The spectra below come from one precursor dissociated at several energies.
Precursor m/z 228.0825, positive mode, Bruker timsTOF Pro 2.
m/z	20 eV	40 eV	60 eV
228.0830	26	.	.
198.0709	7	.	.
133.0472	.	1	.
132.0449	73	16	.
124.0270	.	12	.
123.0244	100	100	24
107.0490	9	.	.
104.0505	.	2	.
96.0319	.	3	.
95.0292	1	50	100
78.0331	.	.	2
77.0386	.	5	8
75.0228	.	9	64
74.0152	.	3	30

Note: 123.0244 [C7H4FO+] is the top peak at low CE, replaced by 95.0292 [C6H4F+] once the energy is high.
Q: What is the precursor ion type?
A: [M+H-CH3OH]+
Q: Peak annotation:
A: 132.0449 C8H6NO+, 123.0244 C7H4FO+, 95.0292 C6H4F+, 75.0228 C6H3+, 74.0152 C6H2+
Q: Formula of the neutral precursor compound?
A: C15H14FNO2
Q: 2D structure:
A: COCc1ccc(NC(=O)c2ccccc2F)cc1
